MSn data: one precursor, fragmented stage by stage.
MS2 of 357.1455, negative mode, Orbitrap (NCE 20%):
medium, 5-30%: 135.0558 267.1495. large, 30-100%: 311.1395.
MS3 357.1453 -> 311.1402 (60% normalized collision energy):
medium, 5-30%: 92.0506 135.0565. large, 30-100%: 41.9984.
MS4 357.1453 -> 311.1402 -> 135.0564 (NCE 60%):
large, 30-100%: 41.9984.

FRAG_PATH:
C19H21N2O5- -(CH2O2)-> C18H19N2O3- -(C11H12O2)-> C7H7N2O-
What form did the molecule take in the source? [M+HCOO]-. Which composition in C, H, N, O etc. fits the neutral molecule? C18H20N2O3. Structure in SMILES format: Cc1ncc(C(=O)O)cc1C(=O)NCc1ccc(C(C)C)cc1. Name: 6-methyl-5-({[4-(propan-2-yl)phenyl]methyl}carbamoyl)pyridine-3-carboxylic acid.
